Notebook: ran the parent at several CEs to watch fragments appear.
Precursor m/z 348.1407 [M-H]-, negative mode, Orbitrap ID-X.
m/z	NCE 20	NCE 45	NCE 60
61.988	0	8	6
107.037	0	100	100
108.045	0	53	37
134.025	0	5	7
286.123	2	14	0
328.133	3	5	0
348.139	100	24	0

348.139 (C22H19FNO2-) rules the low-energy spectrum, and 107.037 (C6H5NO-) rules the high-energy one.
{"fragments": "108.045 C6H6NO-, 107.037 C6H5NO-", "formula": "C22H20FNO2", "smiles": "O=C(CCCc1ccc(-c2ccccc2F)cc1)Nc1ccc(O)cc1", "name": "CMPD1"}
